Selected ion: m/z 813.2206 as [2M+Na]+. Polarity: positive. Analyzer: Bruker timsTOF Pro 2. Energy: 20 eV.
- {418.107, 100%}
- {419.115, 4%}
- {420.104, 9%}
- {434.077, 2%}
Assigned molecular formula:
C17H21N3O6S
